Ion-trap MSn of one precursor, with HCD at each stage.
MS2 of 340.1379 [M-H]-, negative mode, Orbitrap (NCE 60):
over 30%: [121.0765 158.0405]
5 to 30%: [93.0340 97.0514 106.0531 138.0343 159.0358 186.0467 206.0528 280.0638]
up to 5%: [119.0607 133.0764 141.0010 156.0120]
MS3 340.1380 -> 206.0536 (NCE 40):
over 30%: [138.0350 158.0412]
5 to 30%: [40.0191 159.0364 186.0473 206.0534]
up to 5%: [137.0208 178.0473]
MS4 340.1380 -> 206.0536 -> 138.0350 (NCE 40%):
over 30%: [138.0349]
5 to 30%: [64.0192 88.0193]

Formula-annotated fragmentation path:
C18H16F2N5- -(C8H10N2)-> C10H6F2N3-
Formula: C18H17F2N5
Smiles: Fc1cccc(F)c1-c1ccc(N2CCC(c3ncc[nH]3)CC2)nn1
